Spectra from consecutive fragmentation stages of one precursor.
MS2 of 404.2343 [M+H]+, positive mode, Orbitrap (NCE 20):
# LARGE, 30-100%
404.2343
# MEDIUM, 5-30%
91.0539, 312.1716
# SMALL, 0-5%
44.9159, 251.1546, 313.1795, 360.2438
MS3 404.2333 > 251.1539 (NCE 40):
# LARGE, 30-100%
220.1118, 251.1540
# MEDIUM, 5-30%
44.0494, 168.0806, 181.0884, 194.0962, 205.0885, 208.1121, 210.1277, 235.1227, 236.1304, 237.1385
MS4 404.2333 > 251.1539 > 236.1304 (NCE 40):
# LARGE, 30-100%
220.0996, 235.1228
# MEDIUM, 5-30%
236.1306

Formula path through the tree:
C25H30N3O2+ -(C8H11NO2)-> C17H19N2+ -(CH3)-> C16H16N2+
{"formula": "C25H29N3O2", "class": "Organoheterocyclic compounds > Quinolines and derivatives > Indoloquinolines", "smiles": "N1(C)CC(CNC(=O)OCc2ccccc2)CC2c3cccc4c3c(cn4C)CC21", "name": "metergoline"}
